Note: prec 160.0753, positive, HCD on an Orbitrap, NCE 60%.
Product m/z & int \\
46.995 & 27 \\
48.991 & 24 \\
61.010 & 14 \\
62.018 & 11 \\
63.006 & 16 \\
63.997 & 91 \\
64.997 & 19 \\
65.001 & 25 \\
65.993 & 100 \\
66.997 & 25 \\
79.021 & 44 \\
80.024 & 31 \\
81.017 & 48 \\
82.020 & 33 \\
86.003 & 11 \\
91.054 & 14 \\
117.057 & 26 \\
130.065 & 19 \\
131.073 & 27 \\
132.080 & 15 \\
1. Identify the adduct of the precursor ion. [M+H-H2O]+
2. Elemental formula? C10H11NO2
3. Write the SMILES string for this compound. CN1CCc2cc(C(=O)O)ccc21
